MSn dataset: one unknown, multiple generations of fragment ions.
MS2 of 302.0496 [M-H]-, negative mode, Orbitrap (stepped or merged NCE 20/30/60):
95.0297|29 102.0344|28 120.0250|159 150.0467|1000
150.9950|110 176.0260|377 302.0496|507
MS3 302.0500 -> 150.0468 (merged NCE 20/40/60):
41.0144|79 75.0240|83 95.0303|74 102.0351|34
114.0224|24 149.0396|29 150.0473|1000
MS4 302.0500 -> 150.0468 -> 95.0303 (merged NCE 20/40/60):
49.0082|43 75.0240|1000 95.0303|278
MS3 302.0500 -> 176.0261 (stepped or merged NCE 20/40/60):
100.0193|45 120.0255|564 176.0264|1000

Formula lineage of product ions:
C15H10ClFN3O- -(C8H5ClO)-> C7H5FN3- -(CHN3)-> C6H4F-
C15H10ClFN3O- -(C7H7Cl)-> C8H3FN3O-
{"formula": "C15H11ClFN3O", "smiles": "O=C(Cc1cccc(Cl)c1)Nc1n[nH]c2cccc(F)c12", "name": "EDJ-MED-c8e7a002-13"}
